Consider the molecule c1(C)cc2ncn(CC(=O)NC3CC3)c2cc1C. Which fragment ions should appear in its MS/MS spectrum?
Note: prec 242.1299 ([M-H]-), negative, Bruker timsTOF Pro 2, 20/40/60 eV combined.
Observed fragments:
"145.0776","28" (C9H9N2-)
"157.0755","8" (C10H9N2-)
"159.0917","100" (C10H11N2-)
"242.1301","31" (C14H16N3O-)
CCS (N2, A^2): 164.0
